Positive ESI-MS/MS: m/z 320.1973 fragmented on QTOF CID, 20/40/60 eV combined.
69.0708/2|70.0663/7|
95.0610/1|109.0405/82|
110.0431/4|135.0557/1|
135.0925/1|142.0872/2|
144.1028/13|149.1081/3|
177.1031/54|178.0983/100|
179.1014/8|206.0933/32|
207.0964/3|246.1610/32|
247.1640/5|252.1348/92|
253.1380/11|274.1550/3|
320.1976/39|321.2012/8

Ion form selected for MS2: [M+H]+
What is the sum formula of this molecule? C17H25N3O3
Which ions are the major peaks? 252.1348 C12H18N3O3+, 246.1610 C14H20N3O+, 206.0933 C10H12N3O2+, 178.0983 C9H12N3O+, 177.1031 C10H13N2O+, 144.1028 C7H14NO2+, 109.0405 C5H5N2O+, 70.0663 C4H8N+
What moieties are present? ester; amide; pyrrolidine; pyrazole
Proposed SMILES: CCOC(=O)C1CCCN1C(=O)c1cc(C)n(C(C)C2CC2)n1
